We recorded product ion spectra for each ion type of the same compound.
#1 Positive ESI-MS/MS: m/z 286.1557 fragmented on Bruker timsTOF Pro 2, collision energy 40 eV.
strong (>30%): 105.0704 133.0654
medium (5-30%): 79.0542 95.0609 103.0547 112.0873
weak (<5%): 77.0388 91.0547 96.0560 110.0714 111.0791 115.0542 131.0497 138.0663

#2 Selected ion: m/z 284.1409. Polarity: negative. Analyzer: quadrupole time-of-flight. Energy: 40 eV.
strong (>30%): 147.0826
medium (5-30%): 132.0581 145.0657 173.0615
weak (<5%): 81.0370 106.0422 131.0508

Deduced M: 285.1484 from 286.1557 as [M+H]+; 285.1482 from 284.1409 as [M-H]-.
formula: C16H19N3O2
fragments: from the [M-H]- precursor, 173.0615 C11H9O2-; 147.0826 C10H11O-; 145.0657 C10H9O-; 132.0581 C7H6N3-
smiles: CCn1cc(NC(=O)CC2CCOc3ccccc32)cn1
